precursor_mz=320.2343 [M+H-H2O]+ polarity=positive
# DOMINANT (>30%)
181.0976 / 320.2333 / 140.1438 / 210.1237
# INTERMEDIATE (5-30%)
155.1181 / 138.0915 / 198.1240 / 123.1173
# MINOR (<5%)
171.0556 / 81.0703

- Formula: C18H31N3O3
- Write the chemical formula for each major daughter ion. 210.1237 C10H16N3O2+, 198.1240 C9H16N3O2+, 181.0976 C9H13N2O2+, 155.1181 C8H15N2O+, 140.1438 C9H18N+, 138.0915 C8H12NO+, 123.1173 C9H15+
- Proposed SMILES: Cc1noc(C)c1C(C)CNC(=O)NCC(C)(O)C1CCCCC1
- Assigned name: 1-(2-cyclohexyl-2-hydroxypropyl)-3-[2-(3,5-dimethyl-1,2-oxazol-4-yl)propyl]urea
- Which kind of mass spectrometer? Bruker timsTOF Pro 2
- Energy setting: 20 eV
- Collision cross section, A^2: 176.9
